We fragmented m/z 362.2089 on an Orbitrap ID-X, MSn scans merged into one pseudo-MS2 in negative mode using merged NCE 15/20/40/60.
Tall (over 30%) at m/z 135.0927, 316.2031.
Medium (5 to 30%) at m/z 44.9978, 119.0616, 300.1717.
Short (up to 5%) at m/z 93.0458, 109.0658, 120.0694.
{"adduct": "[M+HCOO]-", "formula": "C18H27N3O2", "smiles": "CC(C)c1cncc(NC(=O)C2CCC(C(=O)N(C)C)CC2)c1"}
